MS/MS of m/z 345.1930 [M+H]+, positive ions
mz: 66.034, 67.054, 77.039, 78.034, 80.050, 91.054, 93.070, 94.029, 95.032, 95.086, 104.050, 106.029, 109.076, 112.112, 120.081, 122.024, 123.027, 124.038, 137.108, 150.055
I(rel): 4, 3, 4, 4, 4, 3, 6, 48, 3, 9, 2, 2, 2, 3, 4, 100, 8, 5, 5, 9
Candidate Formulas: C18H24N4O3 (+2.6 ppm), C16H26F2N4S (+3.2 ppm), C16H21FN8 (-4.6 ppm), C11H21FN10O2 (+7.0 ppm), C11H29N4O6P (+9.4 ppm); 42 CHNOPSFCl formulas within 10 ppm
Formula: C18H24N4O3
Rdbe: 9
Smiles: n1oc(C)nc1C1(NC(=O)c2cccnc2OCC)CCCCCC1
Instrument: Bruker timsTOF Pro 2
Collision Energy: 60 eV
Ccs: 179.8
